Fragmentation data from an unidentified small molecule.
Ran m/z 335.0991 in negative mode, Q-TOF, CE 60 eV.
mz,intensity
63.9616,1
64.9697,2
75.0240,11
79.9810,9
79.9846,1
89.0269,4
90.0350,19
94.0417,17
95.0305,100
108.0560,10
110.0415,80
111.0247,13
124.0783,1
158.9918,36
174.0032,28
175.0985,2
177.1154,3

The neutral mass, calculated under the [M-H]- assumption, is 335.0991 + 1.0073 = 336.1064 Da.
formula_candidates=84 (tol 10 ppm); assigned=C15H17FN4O2S; error=+2.2 ppm; rdbe=9
Fragment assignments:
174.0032 C6H5FNO2S-, loss of C9H11N3
158.9918 C6H4FO2S-, loss of C9H12N4
108.0560 C5H6N3-, loss of C10H10FNO2S
95.0305 C6H4F-, loss of C9H12N4O2S
79.9810 H2NO2S-, loss of C15H14FN3
75.0240 C6H3-, loss of C9H13FN4O2S
Give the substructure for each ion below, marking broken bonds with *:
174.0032 *NS(=O)(=O)c1cccc(F)c1
158.9918 *S(=O)(=O)c1cccc(F)c1
95.0305 *c1cccc(F)c1
79.9810 *NS(*)(=O)=O
Output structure O=S(=O)(NC1CCCN(c2cnccn2)C1)c1cccc(F)c1, formula C15H17FN4O2S.
